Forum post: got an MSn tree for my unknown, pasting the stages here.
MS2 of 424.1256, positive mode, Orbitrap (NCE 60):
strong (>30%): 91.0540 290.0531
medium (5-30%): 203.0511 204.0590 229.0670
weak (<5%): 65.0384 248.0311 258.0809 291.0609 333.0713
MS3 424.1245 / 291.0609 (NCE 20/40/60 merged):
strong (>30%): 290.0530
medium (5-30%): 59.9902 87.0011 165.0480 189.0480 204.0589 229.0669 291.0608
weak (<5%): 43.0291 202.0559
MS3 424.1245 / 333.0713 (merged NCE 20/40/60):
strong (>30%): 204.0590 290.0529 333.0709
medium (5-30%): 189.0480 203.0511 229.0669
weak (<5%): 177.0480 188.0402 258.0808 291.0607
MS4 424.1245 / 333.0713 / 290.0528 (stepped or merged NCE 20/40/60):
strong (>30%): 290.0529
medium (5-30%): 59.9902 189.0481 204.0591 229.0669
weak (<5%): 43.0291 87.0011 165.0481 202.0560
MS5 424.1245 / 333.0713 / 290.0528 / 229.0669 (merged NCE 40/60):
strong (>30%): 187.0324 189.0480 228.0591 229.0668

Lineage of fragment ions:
C21H22N5OS2+, minus C7H7 gives C14H15N5OS2+, minus C2H3O gives C12H12N5S2+, minus HN2S gives C12H11N3S+
ADDUCT: [M+H]+
FORMULA: C21H21N5OS2
NAME: 1-{[5-(3-amino-4,6-dimethylthieno[2,3-b]pyridin-2-yl)-4-benzyl-4H-1,2,4-triazol-3-yl]sulfanyl}acetone
SMILES: O=C(C)CSc1nnc(-c2sc3nc(C)cc(C)c3c2N)n1Cc1ccccc1
